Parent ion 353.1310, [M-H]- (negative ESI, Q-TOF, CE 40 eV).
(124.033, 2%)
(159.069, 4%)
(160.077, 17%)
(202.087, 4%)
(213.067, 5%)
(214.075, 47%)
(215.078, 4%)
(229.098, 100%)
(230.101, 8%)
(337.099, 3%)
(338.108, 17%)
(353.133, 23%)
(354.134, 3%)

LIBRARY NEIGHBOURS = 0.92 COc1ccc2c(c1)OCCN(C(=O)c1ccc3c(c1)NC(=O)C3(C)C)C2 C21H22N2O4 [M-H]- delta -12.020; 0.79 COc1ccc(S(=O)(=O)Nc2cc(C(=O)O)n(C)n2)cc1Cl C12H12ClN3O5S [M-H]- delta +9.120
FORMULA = C20H19FN2O3
SMILES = CC1(C)C(=O)Nc2cc(C(=O)N3CCOc4cccc(F)c4C3)ccc21
